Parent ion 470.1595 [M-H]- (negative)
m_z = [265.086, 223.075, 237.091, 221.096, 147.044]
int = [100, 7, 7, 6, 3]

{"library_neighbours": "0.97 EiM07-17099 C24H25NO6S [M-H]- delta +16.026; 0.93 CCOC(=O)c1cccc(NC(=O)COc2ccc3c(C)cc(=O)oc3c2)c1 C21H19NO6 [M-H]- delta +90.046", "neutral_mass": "471.1682", "candidate_formulas": "C19H35FNO5PS2 (-2.2 ppm), C28H25NO6 (-3.0 ppm), C16H31ClFN7O2S2 (+3.1 ppm); 126 CHNOPSFCl formulas within 5 ppm", "formula": "C28H25NO6", "smiles": "c1(=O)oc2cc(OCC(=O)NC(Cc3ccccc3)C(=O)O)ccc2c(C)c1Cc1ccccc1", "instrument": "Orbitrap ID-X", "collision_energy": "60% (normalized)"}
